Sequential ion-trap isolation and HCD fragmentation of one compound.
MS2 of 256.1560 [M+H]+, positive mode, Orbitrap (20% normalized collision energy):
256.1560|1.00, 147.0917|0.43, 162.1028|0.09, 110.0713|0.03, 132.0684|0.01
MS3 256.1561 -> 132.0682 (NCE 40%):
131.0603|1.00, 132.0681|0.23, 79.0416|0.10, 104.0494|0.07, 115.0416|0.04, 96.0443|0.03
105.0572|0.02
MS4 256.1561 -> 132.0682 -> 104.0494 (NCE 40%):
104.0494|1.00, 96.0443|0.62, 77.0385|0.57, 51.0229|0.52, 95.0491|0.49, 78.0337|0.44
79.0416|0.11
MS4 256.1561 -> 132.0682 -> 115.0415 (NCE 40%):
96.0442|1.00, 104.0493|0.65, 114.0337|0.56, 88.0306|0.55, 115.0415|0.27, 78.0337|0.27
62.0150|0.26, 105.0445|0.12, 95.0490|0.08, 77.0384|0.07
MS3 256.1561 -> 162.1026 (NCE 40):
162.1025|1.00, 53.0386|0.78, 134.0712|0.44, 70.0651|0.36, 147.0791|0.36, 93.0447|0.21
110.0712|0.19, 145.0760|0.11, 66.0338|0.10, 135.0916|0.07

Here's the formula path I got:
C14H18N5+ -(C6H10N3)-> C8H8N2+ -(CH2N)-> C7H6N+
C14H18N5+ -(C6H10N3)-> C8H8N2+ -(H3N)-> C8H5N+
C14H18N5+ -(C5H6N2)-> C9H12N3+
1. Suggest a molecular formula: C14H17N5
2. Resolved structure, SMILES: Cc1cc(NC2CCN(c3ccccn3)C2)ncn1
3. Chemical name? 6-methyl-N-[1-(pyridin-2-yl)pyrrolidin-3-yl]pyrimidin-4-amine
